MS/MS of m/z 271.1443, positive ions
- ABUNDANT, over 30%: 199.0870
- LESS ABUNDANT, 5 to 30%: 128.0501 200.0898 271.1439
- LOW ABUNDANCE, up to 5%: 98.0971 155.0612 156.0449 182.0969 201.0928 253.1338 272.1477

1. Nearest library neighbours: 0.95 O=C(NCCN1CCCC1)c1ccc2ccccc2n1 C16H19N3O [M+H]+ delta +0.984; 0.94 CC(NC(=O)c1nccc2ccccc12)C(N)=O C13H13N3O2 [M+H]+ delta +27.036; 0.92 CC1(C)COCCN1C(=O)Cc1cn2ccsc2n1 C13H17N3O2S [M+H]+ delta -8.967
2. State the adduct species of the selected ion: [M+H]+
3. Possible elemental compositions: C16H18N2O2 (+0.7 ppm), C9H18N8S (-1.8 ppm), C10H23ClN2O4 (+8.8 ppm); 21 CHNOPSFCl formulas within 10 ppm
4. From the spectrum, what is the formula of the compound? C16H18N2O2
5. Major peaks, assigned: 199.0870 C12H11N2O+; 155.0612 C10H7N2+; 128.0501 C9H6N+
6. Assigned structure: C(=O)(c1nccc2ccccc12)N1CCOCC1(C)C
7. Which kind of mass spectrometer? Bruker timsTOF Pro 2
8. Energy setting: 20 eV
9. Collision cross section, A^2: 161.9
